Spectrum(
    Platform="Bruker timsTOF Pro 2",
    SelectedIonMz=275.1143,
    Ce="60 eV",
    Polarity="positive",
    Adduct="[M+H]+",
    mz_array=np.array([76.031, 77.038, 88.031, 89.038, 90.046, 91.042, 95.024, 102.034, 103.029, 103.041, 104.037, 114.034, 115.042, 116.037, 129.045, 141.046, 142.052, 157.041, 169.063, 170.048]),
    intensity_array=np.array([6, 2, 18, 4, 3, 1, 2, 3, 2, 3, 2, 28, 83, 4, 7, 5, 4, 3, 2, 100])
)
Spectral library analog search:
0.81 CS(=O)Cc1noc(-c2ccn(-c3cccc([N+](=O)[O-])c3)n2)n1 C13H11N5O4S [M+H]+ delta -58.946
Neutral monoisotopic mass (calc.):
274.1066
Formulas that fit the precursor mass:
C13H14N4O3 (+1.6 ppm), C10H15FN4O4 (-2.6 ppm), C10H21ClF2N2S (-4.3 ppm), C12H19ClN2O3 (-5.1 ppm); 27 CHNOPSFCl formulas within 10 ppm
Neutral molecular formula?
C13H14N4O3
Do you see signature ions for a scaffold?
77.038 = phenyl
Molecular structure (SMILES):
CC(C)NC(=O)c1ccn(-c2ccc([N+](=O)[O-])cc2)n1
